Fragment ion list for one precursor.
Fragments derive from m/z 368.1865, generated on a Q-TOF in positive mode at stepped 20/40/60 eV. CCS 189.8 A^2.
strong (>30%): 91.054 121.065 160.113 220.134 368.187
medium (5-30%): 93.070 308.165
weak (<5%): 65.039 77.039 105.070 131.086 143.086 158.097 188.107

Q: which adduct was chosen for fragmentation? [M+H]+
Mass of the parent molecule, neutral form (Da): 367.1784
Assign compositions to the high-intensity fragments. 308.165 C20H22NO2+, 220.134 C13H18NO2+, 188.107 C12H14NO+, 160.113 C11H14N+, 131.086 C10H11+, 121.065 C8H9O+, 93.070 C7H9+, 91.054 C7H7+
Which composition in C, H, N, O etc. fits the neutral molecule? C22H25NO4
rdbe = 11
Functional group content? ester; amide; methoxy; benzene ring; piperidine
Identify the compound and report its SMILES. O=C(Cc1ccccc1OC)N1CCC(C(=O)OC)(c2ccccc2)CC1
